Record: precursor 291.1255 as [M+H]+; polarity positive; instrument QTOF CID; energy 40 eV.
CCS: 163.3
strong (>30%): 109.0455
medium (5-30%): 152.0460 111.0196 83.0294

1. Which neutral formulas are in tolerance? C15H19N2O2P (-0.7 ppm), C14H15FN4O2 (+1.1 ppm), C8H20ClFN4O4 (+8.7 ppm); 32 CHNOPSFCl formulas within 10 ppm
2. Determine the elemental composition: C14H15FN4O2
3. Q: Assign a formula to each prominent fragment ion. 152.0460 C6H6N3O2+, 109.0455 C7H6F+
4. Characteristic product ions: 109.0455 = fluorobenzyl
5. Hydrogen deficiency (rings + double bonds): 9
6. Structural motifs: methoxy; urea; benzene ring; pyrimidine; aryl fluoride
7. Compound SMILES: COc1cc(NC(=O)N(C)Cc2ccc(F)cc2)ncn1
8. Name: 1-[(4-fluorophenyl)methyl]-3-(6-methoxypyrimidin-4-yl)-1-methylurea
